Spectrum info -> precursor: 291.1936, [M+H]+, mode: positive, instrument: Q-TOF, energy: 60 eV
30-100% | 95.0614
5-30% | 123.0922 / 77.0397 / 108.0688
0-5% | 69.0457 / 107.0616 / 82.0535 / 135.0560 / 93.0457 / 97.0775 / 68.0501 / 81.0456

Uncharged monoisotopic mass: 290.1855
Which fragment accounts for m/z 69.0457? C3H5N2+
Neutral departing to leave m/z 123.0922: C7H12N4O
Give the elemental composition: C14H22N6O
What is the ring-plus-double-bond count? 7
Annotated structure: CC(C)(N)c1cc(C(=O)NC(C)c2nccn2CC)[nH]n1
